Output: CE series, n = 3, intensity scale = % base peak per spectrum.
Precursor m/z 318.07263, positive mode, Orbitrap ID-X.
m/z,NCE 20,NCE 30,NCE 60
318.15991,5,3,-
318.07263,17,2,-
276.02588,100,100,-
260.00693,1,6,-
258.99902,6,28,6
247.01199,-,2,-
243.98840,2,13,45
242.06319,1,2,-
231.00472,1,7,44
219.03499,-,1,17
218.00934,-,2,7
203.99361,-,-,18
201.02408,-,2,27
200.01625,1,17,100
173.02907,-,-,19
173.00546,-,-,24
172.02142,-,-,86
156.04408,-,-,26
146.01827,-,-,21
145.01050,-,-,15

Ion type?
[M+H]+
Key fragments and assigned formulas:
276.02588 C12H10N3OS2+; 258.99902 C12H7N2OS2+; 243.98840 C12H6NOS2+; 231.00472 C11H7N2S2+
Deduce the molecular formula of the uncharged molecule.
C15H15N3OS2
Structure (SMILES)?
CC(C)Sc1nc2sc(-c3ccccc3)cc2c(=O)n1N
Name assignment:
3-amino-2-(isopropylsulfanyl)-6-phenylthieno[2,3-d]pyrimidin-4(3H)-one
